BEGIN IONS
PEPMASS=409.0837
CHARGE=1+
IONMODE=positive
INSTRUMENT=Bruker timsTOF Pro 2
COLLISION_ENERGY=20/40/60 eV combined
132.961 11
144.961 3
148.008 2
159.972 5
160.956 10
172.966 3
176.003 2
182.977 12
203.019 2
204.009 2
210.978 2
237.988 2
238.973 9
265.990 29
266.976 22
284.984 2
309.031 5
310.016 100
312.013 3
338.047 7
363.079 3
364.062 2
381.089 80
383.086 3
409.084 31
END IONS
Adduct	[M+H]+
Neutral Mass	408.0756
Formula	C18H18Cl2N4O3
Name	4-[6-(2,3-dichlorophenoxy)pyridazine-3-carbonyl]-3-propylpiperazin-2-one
Smiles	CCCC1C(=O)NCCN1C(=O)c1ccc(Oc2cccc(Cl)c2Cl)nn1
